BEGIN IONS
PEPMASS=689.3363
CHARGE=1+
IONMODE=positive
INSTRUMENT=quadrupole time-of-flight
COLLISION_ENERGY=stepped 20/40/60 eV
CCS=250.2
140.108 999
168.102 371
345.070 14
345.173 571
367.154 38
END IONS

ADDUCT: [2M+H]+
FORMULA: C18H21FN4O2
SMILES: CC(C)C(C(=O)Nc1ccc(-n2cccn2)c(F)c1)N1CCCC1=O
